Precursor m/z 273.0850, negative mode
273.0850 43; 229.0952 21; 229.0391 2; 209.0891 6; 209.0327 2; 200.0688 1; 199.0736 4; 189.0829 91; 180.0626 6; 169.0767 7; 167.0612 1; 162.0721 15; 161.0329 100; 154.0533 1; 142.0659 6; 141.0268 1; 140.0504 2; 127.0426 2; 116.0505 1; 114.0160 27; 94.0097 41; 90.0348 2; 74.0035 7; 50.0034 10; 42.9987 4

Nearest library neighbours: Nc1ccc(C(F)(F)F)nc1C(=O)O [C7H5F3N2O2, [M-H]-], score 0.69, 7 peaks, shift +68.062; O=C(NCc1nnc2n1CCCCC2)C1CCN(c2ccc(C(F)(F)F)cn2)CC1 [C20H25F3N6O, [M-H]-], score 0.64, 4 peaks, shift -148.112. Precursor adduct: [M-H]-. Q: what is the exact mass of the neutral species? 274.0929. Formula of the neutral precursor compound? C12H13F3N2O2. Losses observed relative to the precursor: CO2 (carbon dioxide) to 229.0952. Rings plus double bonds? 6. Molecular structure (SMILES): O=C(O)C1CCN(c2ccc(C(F)(F)F)cn2)CC1. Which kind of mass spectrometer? Orbitrap ID-X, MSn scans merged into one pseudo-MS2. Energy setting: stepped or merged NCE 20/30/40/60.
